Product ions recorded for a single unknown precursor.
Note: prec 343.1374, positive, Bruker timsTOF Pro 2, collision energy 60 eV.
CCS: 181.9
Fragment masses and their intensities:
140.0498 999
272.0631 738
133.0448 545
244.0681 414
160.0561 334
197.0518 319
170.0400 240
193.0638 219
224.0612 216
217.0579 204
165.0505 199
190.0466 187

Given [M+H]+, one obtains M = 343.1374 - 1.0073 = 342.1301 Da.
Only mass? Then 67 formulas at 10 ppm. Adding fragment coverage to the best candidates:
C13H14N10O2 0.0 ppm, 83%
C18H16F2N4O +2.6 ppm, 100%
C10H15FN10O3 -3.3 ppm, 71%
C8H14F4N10O +3.8 ppm, 91%
Chosen: C18H16F2N4O. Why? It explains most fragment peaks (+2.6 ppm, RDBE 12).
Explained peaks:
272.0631 C14H8F2N3O+, loss of C4H9N
244.0681 C13H8F2N3+, loss of C5H9NO
224.0612 C13H7FN3+, loss of C5H10FNO
Product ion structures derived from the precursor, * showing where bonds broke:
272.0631 *C(=O)c1cnn2c(C(F)F)cc(-c3ccccc3)nc12
244.0681 *c1cnn2c(C(F)F)cc(-c3ccccc3)nc12
We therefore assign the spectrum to O=C(NCC1CC1)c1cnn2c(C(F)F)cc(-c3ccccc3)nc12, a compound of formula C18H16F2N4O.
